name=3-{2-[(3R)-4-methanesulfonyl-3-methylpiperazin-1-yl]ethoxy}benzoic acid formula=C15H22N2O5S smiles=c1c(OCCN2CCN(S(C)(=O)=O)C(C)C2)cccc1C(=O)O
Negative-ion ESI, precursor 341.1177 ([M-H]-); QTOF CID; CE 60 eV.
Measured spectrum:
**TALL, 30-100%** 93.035
**MEDIUM, 5-30%** 78.986,63.963,92.027
**SHORT, 0-5%** 76.971,77.978
